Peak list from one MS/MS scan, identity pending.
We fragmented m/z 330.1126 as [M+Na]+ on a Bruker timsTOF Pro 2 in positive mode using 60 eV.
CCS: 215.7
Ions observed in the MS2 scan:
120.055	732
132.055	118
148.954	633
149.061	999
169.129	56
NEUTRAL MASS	307.1242
PRECURSOR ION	C16H21NNaO3S+
FRAGMENTS	149.061 C9H9O2+; 132.055 C7H9NaO+; 120.055 C6H9NaO+
FORMULA	C16H21NO3S
RDBE	7
GROUPS	amide; thioether; benzene ring
SMILES	O=C(CSCc1cccc2c1OCCO2)NC1CCCC1
